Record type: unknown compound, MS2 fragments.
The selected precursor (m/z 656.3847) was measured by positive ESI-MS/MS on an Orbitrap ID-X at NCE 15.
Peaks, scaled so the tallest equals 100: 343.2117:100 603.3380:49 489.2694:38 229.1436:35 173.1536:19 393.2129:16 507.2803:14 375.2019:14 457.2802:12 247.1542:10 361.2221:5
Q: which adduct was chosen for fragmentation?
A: [M+NH4]+
Q: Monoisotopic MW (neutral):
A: 638.3514
Q: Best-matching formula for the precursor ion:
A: C30H58NO14+
Q: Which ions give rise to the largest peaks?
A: 603.3380 C30H51O12+; 489.2694 C24H41O10+; 343.2117 C18H31O6+
Q: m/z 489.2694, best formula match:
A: C24H41O10+
Q: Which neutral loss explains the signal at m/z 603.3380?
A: H7NO2
Q: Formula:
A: C30H54O14
Q: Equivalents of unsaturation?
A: 4
Q: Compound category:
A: Peptidomimetics / Depsipeptides
Q: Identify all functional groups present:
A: ester; alcohol
Q: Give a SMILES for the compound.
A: CCC(C)C(O)C(=O)OC(C(=O)OC(C(=O)OC(C(=O)OCC(O)C(O)C(O)C(O)CO)C(C)CC)C(C)CC)C(C)CC
